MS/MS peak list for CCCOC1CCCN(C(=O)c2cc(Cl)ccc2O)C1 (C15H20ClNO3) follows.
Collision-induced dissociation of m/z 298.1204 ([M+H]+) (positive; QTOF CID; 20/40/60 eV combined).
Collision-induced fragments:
72.9841 3
84.0812 100 C5H10N+
99.0001 17 C5H4Cl+
126.9950 12 C6H4ClO+
144.1388 21 C8H18NO+
154.9903 53 C7H4ClO2+
238.0637 21 C12H13ClNO2+
298.1215 25 C15H21ClNO3+
